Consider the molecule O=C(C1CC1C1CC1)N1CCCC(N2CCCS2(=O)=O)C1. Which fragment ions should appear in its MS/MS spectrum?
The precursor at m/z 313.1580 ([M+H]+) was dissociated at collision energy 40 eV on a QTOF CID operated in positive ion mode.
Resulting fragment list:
'77.0394','0.05'
'79.0549','0.32'
'81.0706','0.47'
'84.0816','1.00'
'109.0654','0.05'
'139.0874','0.05'
'205.1012','0.32'
Ion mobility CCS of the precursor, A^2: 170.0
